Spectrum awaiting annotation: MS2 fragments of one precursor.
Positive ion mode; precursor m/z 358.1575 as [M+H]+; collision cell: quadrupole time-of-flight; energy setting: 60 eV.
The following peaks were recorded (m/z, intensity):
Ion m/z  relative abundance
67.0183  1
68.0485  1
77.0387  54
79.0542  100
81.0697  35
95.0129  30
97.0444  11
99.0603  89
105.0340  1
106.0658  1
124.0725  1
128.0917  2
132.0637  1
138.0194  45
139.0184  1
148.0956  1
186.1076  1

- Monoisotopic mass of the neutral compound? 357.1500
- Formula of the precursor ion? C16H22F2N3O4+
- Fragment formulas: 99.0603 C6H8F+, 95.0129 C5H3O2+, 81.0697 C6H9+, 79.0542 C6H7+, 77.0387 C6H5+
- What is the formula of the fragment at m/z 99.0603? C6H8F+
- The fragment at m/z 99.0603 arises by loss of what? C10H14FN3O4
- What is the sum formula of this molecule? C16H21F2N3O4
- Rings/DBs: 7
- Moieties: amide; alcohol; tertiary amine; furan
- SMILES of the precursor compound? C1C(CN2CC(O)(CNC(=O)c3ccc(C(N)=O)o3)C2)CCC1(F)F
